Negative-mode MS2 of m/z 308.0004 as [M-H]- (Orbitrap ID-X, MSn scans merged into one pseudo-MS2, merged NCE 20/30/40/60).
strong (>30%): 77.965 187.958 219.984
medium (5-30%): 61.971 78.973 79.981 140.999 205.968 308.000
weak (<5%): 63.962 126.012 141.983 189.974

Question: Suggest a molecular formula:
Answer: C10H12ClNO6S
Question: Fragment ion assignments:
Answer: 219.984 C7H7ClNO3S-; 187.958 C6H3ClNO2S-; 79.981 H2NO2S-; 78.973 HNO2S-; 77.965 NO2S-
Question: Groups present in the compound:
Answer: carboxylic acid, alcohol, methoxy, sulfonamide, benzene ring, aryl chloride
Question: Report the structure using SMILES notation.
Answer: COc1cc(Cl)ccc1S(=O)(=O)NCC(O)C(=O)O
